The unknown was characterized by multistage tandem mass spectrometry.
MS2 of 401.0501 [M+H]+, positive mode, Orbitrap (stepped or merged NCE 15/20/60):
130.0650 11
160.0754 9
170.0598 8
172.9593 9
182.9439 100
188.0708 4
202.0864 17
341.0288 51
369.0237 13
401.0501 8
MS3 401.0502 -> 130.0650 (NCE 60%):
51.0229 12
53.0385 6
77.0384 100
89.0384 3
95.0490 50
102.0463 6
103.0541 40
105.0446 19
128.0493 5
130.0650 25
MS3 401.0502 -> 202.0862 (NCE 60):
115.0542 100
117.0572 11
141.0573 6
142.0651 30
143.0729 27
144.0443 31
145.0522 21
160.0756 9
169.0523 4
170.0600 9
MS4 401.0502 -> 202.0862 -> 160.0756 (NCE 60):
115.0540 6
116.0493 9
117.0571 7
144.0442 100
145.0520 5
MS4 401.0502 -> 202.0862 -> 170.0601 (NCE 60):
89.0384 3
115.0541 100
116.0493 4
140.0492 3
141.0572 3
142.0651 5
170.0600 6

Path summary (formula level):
C19H18BrN2O3+ -(C10H10BrNO3)-> C9H8N+
C19H18BrN2O3+ -(C7H6BrNO)-> C12H12NO2+ -(C2H2O)-> C10H10NO+
C19H18BrN2O3+ -(C7H6BrNO)-> C12H12NO2+ -(CH4O)-> C11H8NO+
Neutral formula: C19H17BrN2O3
How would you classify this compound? Benzene and substituted derivatives / Benzoic acids and derivatives
Structure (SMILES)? c1[nH]c2ccccc2c1CC(NC(=O)c1ccc(Br)cc1)C(=O)OC
